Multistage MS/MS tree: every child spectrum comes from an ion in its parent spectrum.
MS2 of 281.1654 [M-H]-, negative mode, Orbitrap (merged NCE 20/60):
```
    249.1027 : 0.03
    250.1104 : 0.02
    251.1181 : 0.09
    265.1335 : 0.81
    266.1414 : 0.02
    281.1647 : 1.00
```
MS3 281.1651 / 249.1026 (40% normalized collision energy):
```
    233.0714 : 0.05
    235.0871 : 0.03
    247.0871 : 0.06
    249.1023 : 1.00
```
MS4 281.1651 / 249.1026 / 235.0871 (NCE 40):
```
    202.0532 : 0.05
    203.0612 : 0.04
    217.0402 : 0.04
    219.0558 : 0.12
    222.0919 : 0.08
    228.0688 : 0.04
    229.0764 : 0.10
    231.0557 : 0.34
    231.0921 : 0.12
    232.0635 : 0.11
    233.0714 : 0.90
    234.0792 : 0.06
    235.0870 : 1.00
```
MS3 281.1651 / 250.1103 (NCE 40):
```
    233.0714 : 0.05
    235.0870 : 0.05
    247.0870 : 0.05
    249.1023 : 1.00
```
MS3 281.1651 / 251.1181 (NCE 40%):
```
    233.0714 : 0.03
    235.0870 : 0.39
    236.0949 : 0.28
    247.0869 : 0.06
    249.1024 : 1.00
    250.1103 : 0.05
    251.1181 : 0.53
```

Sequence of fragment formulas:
C18H21N2O-, minus C2H8 gives C16H13N2O-, minus CH2 gives C15H11N2O-
C18H21N2O-, minus C2H7 gives C16H14N2O-
C18H21N2O-, minus C2H6 gives C16H15N2O-
Formula	C18H22N2O
Name	Malonoben
Smiles	CC(C)(C)c1cc(C=C(C#N)C#N)cc(C(C)(C)C)c1O
